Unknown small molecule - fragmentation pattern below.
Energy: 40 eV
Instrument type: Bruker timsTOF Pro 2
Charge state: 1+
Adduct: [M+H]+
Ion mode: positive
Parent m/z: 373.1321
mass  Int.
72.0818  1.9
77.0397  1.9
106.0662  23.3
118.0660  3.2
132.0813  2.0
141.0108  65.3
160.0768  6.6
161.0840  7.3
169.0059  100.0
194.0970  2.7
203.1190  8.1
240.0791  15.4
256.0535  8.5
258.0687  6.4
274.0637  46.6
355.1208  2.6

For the [M+H]+ case the neutral comes to 373.1321 - 1.0073 = 372.1248 Da.
Formula: C20H21ClN2O3, +2.0 ppm, RDBE 11 (one of 112 candidates at 10 ppm).
Main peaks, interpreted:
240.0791 C12H15ClNO2+, loss of C8H7NO
169.0059 C8H6ClO2+, loss of C12H16N2O
160.0768 C10H10NO+, loss of C10H12ClNO2
141.0108 C7H6ClO+, loss of C13H16N2O2
118.0660 C8H8N+, loss of C12H14ClNO3
106.0662 C7H8N+, loss of C13H14ClNO3
The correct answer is 2-chloro-4-{[ethyl(2-oxo-1-phenylpyrrolidin-3-yl)amino]methyl}benzoic acid, C20H21ClN2O3, SMILES CCN(Cc1ccc(C(=O)O)c(Cl)c1)C1CCN(c2ccccc2)C1=O.
